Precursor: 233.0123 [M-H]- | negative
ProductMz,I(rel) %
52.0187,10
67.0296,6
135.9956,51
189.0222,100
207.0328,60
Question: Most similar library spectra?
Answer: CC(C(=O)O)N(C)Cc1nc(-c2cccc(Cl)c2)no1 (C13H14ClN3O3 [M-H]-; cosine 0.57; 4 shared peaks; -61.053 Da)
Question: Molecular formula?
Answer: C11H7ClN2O2
Question: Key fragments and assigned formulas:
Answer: 189.0222 C10H6ClN2-
Question: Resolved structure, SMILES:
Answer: O=C(O)c1cnc(-c2ccccc2Cl)nc1
Question: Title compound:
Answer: 2-(2-CHLOROPHENYL)PYRIMIDINE-5-CARBOXYLIC ACID
Question: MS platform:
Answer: Orbitrap ID-X
Question: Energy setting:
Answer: NCE 60
